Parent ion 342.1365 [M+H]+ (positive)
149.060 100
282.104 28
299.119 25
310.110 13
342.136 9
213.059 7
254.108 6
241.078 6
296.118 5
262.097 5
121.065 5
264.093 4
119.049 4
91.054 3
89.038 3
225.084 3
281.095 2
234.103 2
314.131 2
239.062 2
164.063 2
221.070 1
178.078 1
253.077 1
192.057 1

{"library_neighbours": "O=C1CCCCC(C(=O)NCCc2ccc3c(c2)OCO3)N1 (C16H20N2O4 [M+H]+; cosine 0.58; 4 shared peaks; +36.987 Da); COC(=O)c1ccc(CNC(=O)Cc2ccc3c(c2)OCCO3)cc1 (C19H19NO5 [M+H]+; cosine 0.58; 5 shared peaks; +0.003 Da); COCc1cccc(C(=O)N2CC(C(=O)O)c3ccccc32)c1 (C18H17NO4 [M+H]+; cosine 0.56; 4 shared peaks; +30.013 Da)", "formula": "C17H16FN5O2", "fragments": "310.110 C16H13FN5O+; 149.060 C9H9O2+; 121.065 C8H9O+", "groups": "amide, methoxy, benzene ring, aryl fluoride", "name": "N-[2-fluoro-5-(5-methyl-1H-1,2,3,4-tetrazol-1-yl)phenyl]-3-(methoxymethyl)benzamide", "smiles": "COCc1cccc(C(=O)Nc2cc(-n3nnnc3C)ccc2F)c1", "instrument": "Bruker timsTOF Pro 2", "collision_energy": "20 eV", "ccs": "190.2"}
